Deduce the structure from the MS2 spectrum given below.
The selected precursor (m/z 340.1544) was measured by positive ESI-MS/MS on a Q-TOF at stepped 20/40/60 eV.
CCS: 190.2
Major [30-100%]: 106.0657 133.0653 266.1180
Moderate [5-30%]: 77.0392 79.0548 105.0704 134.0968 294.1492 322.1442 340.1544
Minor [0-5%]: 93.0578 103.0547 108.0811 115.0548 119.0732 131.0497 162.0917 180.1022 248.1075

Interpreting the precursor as [M+H]+ gives M = 340.1544 - 1.0073, i.e. 339.1471 Da.
The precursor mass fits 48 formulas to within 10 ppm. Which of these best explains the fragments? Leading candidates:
C20H21NO4 +0.2 ppm, 100%
C13H21N7O2S -1.8 ppm, 100%
C15H22ClN5O2 +2.7 ppm, 100%
Tie-break: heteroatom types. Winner C20H21NO4 (+0.2 ppm, RDBE 11); runner-up C13H21N7O2S needs more element kinds.
Going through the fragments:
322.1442 C20H20NO3+, loss of water (H2O)
266.1180 C17H16NO2+, loss of C3H6O2
134.0968 C9H12N+, loss of C11H10O4
133.0653 C9H9O+, loss of C11H13NO3
106.0657 C7H8N+, loss of C13H14O4
Assigned: 3-{4-[2-(2,3-dihydro-1-benzofuran-5-yl)acetamido]phenyl}-2-methylpropanoic acid / C20H21NO4 / CC(Cc1ccc(NC(=O)Cc2ccc3c(c2)CCO3)cc1)C(=O)O
